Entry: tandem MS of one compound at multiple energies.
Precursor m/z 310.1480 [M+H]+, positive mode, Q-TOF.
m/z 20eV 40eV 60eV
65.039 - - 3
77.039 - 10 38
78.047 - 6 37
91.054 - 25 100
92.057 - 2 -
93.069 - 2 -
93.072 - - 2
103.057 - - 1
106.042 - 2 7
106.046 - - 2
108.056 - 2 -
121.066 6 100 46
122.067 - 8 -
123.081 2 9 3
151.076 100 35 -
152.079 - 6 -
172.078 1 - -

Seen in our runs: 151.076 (C9H11O2+) tops the low-energy scan, 91.054 (C7H7+) tops the high-energy scan.
FORMULA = C16H23NO3S
SMILES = COc1ccc(OC)c(CN(C(=O)C(C)SC)C2CC2)c1
